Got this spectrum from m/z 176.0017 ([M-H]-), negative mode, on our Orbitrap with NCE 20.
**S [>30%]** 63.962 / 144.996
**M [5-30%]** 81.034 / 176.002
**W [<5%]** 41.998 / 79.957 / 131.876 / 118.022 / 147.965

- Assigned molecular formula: C5H7NO4S
- What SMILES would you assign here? Cc1ccc(S(=O)(=O)NO)o1
- Name: Cimlanod
